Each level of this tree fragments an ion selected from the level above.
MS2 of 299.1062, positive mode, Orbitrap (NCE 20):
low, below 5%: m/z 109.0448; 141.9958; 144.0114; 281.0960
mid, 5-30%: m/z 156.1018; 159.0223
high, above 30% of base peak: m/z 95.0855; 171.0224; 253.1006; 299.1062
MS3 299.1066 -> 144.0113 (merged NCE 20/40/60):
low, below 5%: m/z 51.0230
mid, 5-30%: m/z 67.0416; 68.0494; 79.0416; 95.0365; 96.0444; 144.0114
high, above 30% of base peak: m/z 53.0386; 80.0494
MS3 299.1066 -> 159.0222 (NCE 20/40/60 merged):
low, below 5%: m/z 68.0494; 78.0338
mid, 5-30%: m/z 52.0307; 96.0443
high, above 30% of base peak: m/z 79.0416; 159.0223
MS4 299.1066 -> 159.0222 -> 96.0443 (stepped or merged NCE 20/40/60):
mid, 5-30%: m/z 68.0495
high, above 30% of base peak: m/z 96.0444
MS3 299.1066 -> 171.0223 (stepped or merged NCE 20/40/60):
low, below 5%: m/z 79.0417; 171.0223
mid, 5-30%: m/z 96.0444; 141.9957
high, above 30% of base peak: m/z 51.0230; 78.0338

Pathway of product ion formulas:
C13H19N2O4S+ -(C8H13NO2)-> C5H6NO2S+
C13H19N2O4S+ -(C8H12O2)-> C5H7N2O2S+
C13H19N2O4S+ -(C7H12O2)-> C6H7N2O2S+
Question: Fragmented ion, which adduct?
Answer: [M+H]+
Question: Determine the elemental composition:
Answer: C13H18N2O4S
Question: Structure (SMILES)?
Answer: O=C(O)C1CCC(CNS(=O)(=O)c2cccnc2)CC1
